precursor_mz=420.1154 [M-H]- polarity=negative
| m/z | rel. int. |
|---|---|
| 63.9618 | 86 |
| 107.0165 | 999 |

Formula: C20H24ClN3O3S
Fragments: 63.9618 O2S-
Smiles: CCCS(=O)(=O)N1CCCc2cc(NC(=O)NCc3ccc(Cl)cc3)ccc21
Instrument: Orbitrap ID-X
Collision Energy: NCE 20
